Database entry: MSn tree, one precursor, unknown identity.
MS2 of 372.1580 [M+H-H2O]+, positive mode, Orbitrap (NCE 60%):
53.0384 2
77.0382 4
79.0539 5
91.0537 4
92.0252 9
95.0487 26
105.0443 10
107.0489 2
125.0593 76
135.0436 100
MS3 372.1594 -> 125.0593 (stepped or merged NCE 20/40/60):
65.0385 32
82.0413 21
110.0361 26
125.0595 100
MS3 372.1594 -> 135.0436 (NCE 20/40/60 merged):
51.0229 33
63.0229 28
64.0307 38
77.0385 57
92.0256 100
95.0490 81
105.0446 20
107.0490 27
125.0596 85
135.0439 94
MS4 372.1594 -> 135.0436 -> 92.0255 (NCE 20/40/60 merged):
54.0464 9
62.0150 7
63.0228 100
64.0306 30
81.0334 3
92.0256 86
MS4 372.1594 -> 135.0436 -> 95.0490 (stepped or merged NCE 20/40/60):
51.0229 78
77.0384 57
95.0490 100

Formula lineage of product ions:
C24H22NO3+ -(C16H15NO)-> C8H7O2+ -(C2H3O)-> C6H4O+
C24H22NO3+ -(C16H15NO)-> C8H7O2+ -(C2O)-> C6H7O+
FORMULA	C24H23NO4
SMILES	CCC(Oc1cccc(NC(=O)c2cccc(OC)c2)c1)C(=O)c1ccccc1
NAME	N-[3-(1-benzoylpropoxy)phenyl]-3-methoxybenzamide
